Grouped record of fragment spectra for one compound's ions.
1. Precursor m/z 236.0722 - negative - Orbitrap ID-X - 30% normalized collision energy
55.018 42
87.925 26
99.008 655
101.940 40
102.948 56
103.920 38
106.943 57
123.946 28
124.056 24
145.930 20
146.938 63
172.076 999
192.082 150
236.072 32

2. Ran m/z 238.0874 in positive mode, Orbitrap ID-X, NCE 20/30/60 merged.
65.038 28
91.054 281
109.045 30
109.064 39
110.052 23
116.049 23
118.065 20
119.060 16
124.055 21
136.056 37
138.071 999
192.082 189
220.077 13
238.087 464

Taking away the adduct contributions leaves 237.0795 from 236.0722 as [M-H]-, 237.0801 from 238.0874 as [M+H]+.
Q: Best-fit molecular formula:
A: C12H12FNO3
Q: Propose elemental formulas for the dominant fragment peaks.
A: from the [M+H]+ precursor, 192.082 C11H11FNO+, 138.071 C8H9FN+, 136.056 C8H7FN+, 109.045 C7H6F+, 91.054 C7H7+
Q: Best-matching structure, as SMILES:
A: Cc1ccc(N2CC(C(=O)O)CC2=O)c(F)c1
Q: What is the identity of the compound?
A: 1-(2-fluoro-4-methylphenyl)-5-oxopyrrolidine-3-carboxylic acid
